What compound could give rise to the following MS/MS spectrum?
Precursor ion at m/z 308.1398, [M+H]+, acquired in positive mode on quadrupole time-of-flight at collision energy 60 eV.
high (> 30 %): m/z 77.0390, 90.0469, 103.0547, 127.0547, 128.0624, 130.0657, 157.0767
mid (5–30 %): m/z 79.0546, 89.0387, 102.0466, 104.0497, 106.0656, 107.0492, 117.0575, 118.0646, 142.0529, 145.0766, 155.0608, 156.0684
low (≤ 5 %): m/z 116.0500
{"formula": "C18H17N3O2", "smiles": "O=C(Cc1ccccc1O)NCc1ccc(-n2cccn2)cc1"}
